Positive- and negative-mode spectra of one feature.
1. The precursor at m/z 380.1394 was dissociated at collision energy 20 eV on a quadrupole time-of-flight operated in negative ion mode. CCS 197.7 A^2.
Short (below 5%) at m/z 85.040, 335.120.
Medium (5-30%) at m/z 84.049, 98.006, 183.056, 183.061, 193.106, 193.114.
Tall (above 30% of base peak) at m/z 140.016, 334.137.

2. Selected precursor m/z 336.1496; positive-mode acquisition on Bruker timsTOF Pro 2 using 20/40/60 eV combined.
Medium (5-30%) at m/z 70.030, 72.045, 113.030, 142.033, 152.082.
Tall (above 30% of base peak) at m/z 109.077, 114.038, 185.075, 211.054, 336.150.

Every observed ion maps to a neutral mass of 335.1412 from 380.1394 as [M+HCOO]-, 335.1423 from 336.1496 as [M+H]+.
Question: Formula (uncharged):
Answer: C15H21N5O2S
Question: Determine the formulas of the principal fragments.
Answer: from the [M+HCOO]- precursor, 334.137 C15H20N5O2S-, 183.061 C8H11N2OS-, 140.016 C6H6NOS-, 98.006 C4H4NS-, 85.040 C3H5N2O-
Question: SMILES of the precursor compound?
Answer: c1(CCNC(=O)N2CCOC(c3nc(C)cs3)C2)ccnn1C
